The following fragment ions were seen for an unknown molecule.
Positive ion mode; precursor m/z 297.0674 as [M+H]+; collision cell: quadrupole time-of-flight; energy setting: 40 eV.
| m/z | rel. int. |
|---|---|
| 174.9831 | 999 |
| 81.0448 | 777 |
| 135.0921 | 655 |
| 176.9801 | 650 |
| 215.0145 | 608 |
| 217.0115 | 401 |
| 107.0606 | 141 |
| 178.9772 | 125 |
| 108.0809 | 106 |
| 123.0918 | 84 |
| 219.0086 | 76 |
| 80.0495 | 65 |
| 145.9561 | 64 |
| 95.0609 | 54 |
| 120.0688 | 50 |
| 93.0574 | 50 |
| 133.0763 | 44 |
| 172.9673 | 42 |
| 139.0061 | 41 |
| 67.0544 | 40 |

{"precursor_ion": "C13H15Cl2N4+", "formula": "C13H14Cl2N4", "rdbe": "8", "groups": "aniline nitrogen, pyridine, piperidine, pyrazole, aryl chloride", "smiles": "Clc1cnc(N2CCCC(c3ccn[nH]3)C2)c(Cl)c1"}
